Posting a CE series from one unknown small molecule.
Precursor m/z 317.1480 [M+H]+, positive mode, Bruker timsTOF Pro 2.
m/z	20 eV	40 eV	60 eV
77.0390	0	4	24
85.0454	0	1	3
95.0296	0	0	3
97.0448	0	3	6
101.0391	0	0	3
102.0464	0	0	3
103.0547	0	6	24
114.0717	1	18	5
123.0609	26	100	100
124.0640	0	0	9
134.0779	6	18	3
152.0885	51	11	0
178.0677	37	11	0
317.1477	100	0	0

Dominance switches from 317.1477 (C15H20F3N2O2+) to 123.0609 (C8H8F+) across the collision energy range.
{"formula": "C15H19F3N2O2", "smiles": "Cc1cc(CNC(=O)N2CCC(O)(C(F)F)CC2)ccc1F"}
